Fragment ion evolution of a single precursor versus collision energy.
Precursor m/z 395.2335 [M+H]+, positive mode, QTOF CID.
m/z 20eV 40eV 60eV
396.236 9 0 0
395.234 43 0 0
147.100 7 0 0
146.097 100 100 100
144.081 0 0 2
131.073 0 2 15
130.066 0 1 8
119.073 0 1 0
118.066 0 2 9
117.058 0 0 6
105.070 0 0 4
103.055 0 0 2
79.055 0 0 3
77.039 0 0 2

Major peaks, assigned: 146.097 C10H12N+; 131.073 C9H9N+
Give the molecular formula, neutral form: C24H30N2O3
Assigned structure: COc1ccc(C2(CNC(=O)C(C)N3CCc4ccccc43)CCOCC2)cc1
Name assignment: 2-(2,3-dihydro-1H-indol-1-yl)-N-{[4-(4-methoxyphenyl)oxan-4-yl]methyl}propanamide
